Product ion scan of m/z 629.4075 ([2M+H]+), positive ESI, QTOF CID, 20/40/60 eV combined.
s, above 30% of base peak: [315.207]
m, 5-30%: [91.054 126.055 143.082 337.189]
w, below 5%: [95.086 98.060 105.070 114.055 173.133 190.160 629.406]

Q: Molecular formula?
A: C19H26N2O2
Q: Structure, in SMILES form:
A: O=C1CCC(C(=O)NC2CCCCC2Cc2ccccc2)CN1
